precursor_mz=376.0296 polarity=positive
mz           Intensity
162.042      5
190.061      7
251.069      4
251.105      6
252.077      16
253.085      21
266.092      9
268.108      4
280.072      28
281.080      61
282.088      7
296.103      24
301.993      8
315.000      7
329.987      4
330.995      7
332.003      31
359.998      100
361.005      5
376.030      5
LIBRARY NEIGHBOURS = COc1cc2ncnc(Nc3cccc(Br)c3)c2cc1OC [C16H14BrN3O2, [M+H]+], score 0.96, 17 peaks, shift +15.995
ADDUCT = [M+H]+
NEUTRAL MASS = 375.0219
FORMULA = C16H14BrN3O3
NEUTRAL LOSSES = BrH (hydrogen bromide) to 296.103
CLASS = Benzodiazines
GROUPS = phenol; methoxy; aniline nitrogen; benzene ring; pyrimidine; aryl bromide
NAME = WHI-P154
SMILES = COc1cc2ncnc(Nc3ccc(O)c(Br)c3)c2cc1OC
INSTRUMENT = Orbitrap ID-X
COLLISION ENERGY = NCE 60%
